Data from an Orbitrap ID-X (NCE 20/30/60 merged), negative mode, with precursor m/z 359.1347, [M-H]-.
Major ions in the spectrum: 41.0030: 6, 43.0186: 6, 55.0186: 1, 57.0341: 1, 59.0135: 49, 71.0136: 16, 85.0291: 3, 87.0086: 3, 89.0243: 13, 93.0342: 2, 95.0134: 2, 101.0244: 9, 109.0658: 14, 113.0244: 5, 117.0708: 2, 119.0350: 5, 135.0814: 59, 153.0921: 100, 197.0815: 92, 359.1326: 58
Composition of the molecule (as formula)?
C16H24O9
Q: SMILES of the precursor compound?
CC1CCC2C(C(=O)O)=COC(OC3OC(CO)C(O)C(O)C3O)C12
Known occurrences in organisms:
Argylia radiata, Nepeta cataria, Pedicularis verticillata, among others
